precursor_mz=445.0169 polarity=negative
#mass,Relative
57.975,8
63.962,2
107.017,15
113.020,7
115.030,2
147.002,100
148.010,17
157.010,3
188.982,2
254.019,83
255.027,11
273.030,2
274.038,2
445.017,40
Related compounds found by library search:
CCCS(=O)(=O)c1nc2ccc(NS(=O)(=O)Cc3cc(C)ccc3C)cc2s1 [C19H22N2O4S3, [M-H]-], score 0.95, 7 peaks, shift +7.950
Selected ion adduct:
[M-H]-
Assigned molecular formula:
C17H16F2N2O4S3
Neutral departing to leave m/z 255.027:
C7H4F2O2S
SMILES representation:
CCCS(=O)(=O)c1nc2ccc(NS(=O)(=O)Cc3cc(F)cc(F)c3)cc2s1
Give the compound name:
1-(3,5-DIFLUOROPHENYL)-N-[2-(PROPANE-1-SULFONYL)-1,3-BENZOTHIAZOL-6-YL]METHANESULFONAMIDE
MS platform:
Orbitrap ID-X
Collision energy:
NCE 20/45/60 merged
